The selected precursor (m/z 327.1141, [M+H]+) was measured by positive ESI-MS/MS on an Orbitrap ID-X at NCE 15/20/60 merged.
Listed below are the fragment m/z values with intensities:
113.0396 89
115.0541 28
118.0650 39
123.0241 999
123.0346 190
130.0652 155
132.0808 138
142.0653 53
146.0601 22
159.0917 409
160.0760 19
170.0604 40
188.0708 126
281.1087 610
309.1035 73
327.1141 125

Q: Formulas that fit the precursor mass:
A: C10H17ClF2N6O2 (-0.4 ppm), C18H15FN2O3 (+0.5 ppm), C12H20ClF5O2 (-1.2 ppm), C13H19ClN6S (-3.7 ppm), C7H18ClF3N6O3 (-3.9 ppm); 32 CHNOPSFCl formulas within 5 ppm
Q: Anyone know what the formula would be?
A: C18H15FN2O3
Q: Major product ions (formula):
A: 281.1087 C17H14FN2O+; 159.0917 C10H11N2+; 132.0808 C9H10N+; 130.0652 C9H8N+; 123.0241 C7H4FO+
Q: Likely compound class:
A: Benzene and substituted derivatives / Benzoic acids and derivatives
Q: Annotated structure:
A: O=C(NC(Cc1c[nH]c2ccccc12)C(=O)O)c1ccc(F)cc1
